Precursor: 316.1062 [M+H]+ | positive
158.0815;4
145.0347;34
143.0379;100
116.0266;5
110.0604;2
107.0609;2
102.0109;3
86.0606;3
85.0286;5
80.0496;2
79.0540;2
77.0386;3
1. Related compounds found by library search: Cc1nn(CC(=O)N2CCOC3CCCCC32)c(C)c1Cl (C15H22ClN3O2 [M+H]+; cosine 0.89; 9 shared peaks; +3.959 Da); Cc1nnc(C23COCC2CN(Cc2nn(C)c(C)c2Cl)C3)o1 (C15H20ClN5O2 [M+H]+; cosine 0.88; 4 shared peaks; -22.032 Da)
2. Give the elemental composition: C13H18ClN3O4
3. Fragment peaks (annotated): 158.0815 C7H12NO3+; 143.0379 C6H8ClN2+; 85.0286 C4H5O2+
4. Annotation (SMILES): O1CCN(C(=O)Cn2nc(C)c(Cl)c2C)CC1CC(=O)O
5. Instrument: Bruker timsTOF Pro 2
6. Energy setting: 40 eV
7. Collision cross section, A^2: 168.9
